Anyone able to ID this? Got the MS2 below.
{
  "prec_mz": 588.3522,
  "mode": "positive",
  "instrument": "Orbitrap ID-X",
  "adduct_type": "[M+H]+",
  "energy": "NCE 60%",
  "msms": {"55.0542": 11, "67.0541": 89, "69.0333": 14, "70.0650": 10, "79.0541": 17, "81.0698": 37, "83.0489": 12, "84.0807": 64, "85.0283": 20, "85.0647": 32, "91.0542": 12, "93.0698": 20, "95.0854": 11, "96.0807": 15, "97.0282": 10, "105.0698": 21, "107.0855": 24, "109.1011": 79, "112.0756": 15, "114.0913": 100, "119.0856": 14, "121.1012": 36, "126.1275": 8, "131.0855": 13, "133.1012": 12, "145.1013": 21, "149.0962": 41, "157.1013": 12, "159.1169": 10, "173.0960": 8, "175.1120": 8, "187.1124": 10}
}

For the [M+H]+ case the neutral comes to 588.3522 - 1.0073 = 587.3449 Da.
Tolerance 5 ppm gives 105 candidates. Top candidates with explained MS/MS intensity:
C28H50ClN5O6 -0.1 ppm, 100%
C27H50N5O7P +0.2 ppm, 100%
C33H49NO8 -1.5 ppm, 100%
Parsimony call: C33H49NO8 (-1.5 ppm, RDBE 10) beats C28H50ClN5O6, which covers the fragments equally but needs more heteroatom kinds.
Breaking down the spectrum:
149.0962 C10H13O+, loss of C23H37NO7
121.1012 C9H13+, loss of C24H37NO8
114.0913 C6H12NO+, loss of C27H38O7
109.1011 C8H13+, loss of C25H37NO8
84.0807 C5H10N+, loss of C28H40O8; tetrahydropyridinium (piperidine type)
81.0698 C6H9+, loss of C27H41NO8
67.0541 C5H7+, loss of C28H43NO8
Final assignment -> Pseudojervine, C33H49NO8, CC1=C2C(=O)C3C(CC=C4CC(OC5OC(CO)C(O)C(O)C5O)CCC43C)C2CCC12OC1CC(C)CNC1C2C
Taxonomic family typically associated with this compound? Melanthiaceae
